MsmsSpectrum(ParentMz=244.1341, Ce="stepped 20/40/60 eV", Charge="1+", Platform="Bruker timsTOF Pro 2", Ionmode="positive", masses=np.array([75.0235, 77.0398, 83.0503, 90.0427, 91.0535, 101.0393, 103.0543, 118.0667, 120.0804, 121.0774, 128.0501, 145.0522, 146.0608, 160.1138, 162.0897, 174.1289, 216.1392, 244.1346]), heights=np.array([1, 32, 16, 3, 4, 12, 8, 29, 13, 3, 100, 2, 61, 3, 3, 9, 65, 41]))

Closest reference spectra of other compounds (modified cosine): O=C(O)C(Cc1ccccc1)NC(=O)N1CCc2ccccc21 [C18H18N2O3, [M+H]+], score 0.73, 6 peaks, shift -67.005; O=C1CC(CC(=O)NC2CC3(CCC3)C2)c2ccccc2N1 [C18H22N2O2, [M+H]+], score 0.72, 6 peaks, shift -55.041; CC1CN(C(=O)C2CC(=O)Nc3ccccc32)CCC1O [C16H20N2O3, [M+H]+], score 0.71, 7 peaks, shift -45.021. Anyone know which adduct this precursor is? [M+H-H2O]+. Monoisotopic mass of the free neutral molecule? 261.1365. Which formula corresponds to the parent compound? C15H19NO3. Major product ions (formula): 216.1392 C14H18NO+; 146.0608 C9H8NO+; 128.0501 C9H6N+; 118.0667 C8H8N+; 77.0398 C6H5+. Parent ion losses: CO (carbon monoxide) to 216.1392. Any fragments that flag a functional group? 91.0535 = benzyl/tropylium, 77.0398 = phenyl. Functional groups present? carboxylic acid; amide; benzene ring. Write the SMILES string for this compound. C(=O)(CC(C)(C)CC(=O)O)N1CCc2ccccc21.
